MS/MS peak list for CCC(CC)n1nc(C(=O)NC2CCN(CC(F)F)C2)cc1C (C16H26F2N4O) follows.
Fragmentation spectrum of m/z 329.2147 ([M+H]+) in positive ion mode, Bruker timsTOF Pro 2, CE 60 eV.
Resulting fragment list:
strong (>30%): 109.040 [C5H5N2O+]
medium (5-30%): 92.031 [C3H4F2N+] 134.079 [C6H10F2N+]
